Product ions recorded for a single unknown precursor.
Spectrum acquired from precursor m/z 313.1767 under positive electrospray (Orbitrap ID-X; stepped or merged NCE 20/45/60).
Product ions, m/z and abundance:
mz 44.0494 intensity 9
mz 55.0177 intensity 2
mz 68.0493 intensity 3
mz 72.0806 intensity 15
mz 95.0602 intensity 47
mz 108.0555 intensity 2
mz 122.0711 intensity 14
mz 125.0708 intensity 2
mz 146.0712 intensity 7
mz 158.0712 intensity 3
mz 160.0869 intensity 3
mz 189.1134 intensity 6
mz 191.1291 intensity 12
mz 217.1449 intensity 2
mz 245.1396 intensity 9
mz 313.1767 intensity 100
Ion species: [M+H]+. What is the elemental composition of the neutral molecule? C16H20N6O. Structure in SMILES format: CC(C(=O)N1CC2CN(c3ncccn3)CC2C1)n1cccn1.
